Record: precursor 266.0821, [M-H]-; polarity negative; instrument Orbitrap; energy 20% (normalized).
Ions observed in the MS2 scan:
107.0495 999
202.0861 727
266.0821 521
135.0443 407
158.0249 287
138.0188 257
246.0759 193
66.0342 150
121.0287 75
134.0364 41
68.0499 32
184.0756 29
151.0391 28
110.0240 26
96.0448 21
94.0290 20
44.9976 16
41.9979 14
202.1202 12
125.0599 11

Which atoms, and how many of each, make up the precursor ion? C13H13FNO4-. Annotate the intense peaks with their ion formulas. 202.0861 C12H12NO2-, 135.0443 C8H7O2-, 107.0495 C7H7O-. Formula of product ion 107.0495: C7H7O-. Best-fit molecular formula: C13H14FNO4. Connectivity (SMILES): O=C(O)C1CC(F)CN1C(=O)OCc1ccccc1.
